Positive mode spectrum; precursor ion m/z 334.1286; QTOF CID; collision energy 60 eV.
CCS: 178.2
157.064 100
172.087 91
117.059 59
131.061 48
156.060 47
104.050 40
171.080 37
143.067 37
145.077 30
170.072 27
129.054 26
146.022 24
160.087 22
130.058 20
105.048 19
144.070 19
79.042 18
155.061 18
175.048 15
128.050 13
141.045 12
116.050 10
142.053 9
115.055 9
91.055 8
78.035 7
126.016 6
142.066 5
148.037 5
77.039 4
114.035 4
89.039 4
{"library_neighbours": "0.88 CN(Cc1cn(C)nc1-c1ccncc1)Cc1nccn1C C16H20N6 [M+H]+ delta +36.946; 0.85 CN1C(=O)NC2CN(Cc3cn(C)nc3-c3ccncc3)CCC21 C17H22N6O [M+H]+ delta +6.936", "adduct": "[M+H]+", "neutral_mass": "333.1201", "formula": "C16H14F3N5", "rdbe": "11", "smiles": "Cn1cc(CNc2cc(C(F)(F)F)ccn2)c(-c2ccncc2)n1"}
